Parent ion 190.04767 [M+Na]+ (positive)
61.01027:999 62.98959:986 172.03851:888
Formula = C8H9NO3
Rdbe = 5
Smiles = c1cc(C(=O)O)c(=O)n(C)c1C
Instrument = Orbitrap ID-X
Collision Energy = NCE 60
